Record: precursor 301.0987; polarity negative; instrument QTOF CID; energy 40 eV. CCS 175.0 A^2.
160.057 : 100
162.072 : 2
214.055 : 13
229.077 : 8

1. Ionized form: [M-H]-
2. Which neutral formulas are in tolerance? C10H16FN6O2P (+1.1 ppm), C16H15FN2O3 (-2.3 ppm), C7H17F2N6O3P (-2.7 ppm), C9H15FN8OS (-4.6 ppm), C11H21ClF2N2OS (+9.5 ppm); 49 CHNOPSFCl formulas within 10 ppm
3. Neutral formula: C16H15FN2O3
4. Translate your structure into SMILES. c12cc(F)ccc1cc(C(=O)NC1(C(=O)O)CCC1)c(C)n2
